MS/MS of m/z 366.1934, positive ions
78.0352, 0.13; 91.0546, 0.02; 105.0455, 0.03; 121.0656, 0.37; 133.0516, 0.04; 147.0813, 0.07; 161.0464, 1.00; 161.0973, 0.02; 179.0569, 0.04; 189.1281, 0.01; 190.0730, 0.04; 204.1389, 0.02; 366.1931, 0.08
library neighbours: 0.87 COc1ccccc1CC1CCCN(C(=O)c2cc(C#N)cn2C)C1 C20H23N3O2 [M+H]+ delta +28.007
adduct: [M+H]+
neutral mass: 365.1852
candidate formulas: C18H28N3O3P (-1.9 ppm), C20H23N5O2 (+2.6 ppm), C12H27F4N5OS (-3.1 ppm), C12H27N7O4S (+4.4 ppm), C17H29F2NO3S (+6.9 ppm); 41 CHNOPSFCl formulas within 10 ppm
formula: C20H23N5O2
precursor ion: C20H24N5O2+
fragments: 190.0730 C8H8N5O+, 161.0464 C7H5N4O+, 147.0813 C10H11O+, 133.0516 C6H5N4+, 121.0656 C8H9O+, 78.0352 C5H4N+
smiles: COc1ccc(CC2CCN(C(=O)c3ccnc4c3nnn4C)CC2)cc1
instrument: Bruker timsTOF Pro 2
collision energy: 40 eV
ccs: 189.7
